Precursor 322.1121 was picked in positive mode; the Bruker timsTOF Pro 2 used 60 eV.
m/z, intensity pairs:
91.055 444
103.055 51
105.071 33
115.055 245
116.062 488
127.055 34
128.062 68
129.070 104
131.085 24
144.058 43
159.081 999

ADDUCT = [M+H]+
NEUTRAL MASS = 321.1035
PRECURSOR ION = C16H20NO4S+
FRAGMENTS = 159.081 C11H11O+; 116.062 C9H8+; 115.055 C9H7+
FORMULA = C16H19NO4S
RDBE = 8
GROUPS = amide; benzene ring; furan
SMILES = Cc1cc(C)c2c(CC(=O)NC3CCS(=O)(=O)C3)coc2c1
